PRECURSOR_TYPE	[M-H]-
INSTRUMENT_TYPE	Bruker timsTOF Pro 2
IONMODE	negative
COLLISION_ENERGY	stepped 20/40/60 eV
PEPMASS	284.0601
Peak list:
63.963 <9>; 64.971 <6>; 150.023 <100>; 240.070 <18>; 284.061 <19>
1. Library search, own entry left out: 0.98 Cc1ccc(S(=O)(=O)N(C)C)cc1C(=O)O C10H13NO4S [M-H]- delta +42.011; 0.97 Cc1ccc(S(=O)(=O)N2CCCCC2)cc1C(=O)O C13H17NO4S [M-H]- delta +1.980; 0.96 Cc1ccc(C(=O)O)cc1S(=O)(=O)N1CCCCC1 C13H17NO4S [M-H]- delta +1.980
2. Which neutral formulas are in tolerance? C12H15NO5S (+1.0 ppm), C11H13FN3O3P (-1.7 ppm), C14H12N3O2P (+2.3 ppm), C11H16N3O2PS (-9.5 ppm); 36 CHNOPSFCl formulas within 10 ppm
3. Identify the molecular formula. C12H15NO5S
4. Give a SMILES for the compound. Cc1ccc(C(=O)O)cc1S(=O)(=O)N1CCOCC1
